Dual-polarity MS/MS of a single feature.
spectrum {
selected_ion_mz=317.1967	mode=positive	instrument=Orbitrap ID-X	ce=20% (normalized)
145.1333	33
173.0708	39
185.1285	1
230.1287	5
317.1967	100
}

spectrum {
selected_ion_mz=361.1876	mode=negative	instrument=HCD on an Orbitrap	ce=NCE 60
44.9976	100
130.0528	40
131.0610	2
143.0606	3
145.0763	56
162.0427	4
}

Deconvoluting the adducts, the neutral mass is 316.1894 from 317.1967 as [M+H]+; 316.1894 from 361.1876 as [M+HCOO]-.
- Suggest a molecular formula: C17H24N4O2
- Which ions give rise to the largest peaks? from the [M+H]+ precursor, 230.1287 C13H16N3O+; 173.0708 C10H9N2O+; 145.1333 C7H17N2O+
- Report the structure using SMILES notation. Cc1nc2ccccc2n1CC(=O)NCCCN1CCOCC1
